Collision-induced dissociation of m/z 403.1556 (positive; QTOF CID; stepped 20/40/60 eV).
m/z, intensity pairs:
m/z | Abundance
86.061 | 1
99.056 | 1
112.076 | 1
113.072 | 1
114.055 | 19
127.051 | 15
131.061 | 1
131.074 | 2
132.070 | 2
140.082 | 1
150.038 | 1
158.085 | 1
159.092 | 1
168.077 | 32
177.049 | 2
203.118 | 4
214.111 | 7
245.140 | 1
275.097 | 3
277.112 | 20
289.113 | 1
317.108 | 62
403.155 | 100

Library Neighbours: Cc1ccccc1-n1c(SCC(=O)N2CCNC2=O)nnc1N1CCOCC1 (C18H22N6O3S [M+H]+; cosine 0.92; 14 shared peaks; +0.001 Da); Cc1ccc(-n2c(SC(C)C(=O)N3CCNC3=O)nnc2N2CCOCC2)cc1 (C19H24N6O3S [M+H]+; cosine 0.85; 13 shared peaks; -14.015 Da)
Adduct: [M+H]+
Formula: C18H22N6O3S
Fragments: 317.108 C15H17N4O2S+; 277.112 C13H17N4OS+; 275.097 C13H15N4OS+; 127.051 C5H7N2O2+; 114.055 C5H8NO2+
Smiles: Cc1ccc(-n2c(SCC(=O)N3CCNC3=O)nnc2N2CCOCC2)cc1
